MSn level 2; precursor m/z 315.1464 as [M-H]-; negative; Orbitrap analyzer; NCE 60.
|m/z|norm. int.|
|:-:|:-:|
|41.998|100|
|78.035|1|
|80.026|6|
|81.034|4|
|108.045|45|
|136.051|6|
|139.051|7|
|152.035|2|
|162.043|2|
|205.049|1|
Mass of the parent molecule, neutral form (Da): 316.1535. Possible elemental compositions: C16H20N4O3 (+0.4 ppm), C8H22ClFN8O2 (-0.5 ppm), C11H23F3N4OS (-2.5 ppm), C10H26Cl2N6O (-2.7 ppm), C14H25N2O4P (-4.8 ppm); 19 CHNOPSFCl formulas within 5 ppm. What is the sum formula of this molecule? C16H20N4O3. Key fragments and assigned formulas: 139.051 C6H7N2O2-; 136.051 C6H6N3O-; 108.045 C6H6NO-; 81.034 C5H5O-; 41.998 CNO-. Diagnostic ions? 41.998 = cyanate. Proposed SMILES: CC(C)C(NC(=O)c1cccc(=O)n1C)c1nc(C2CC2)no1.
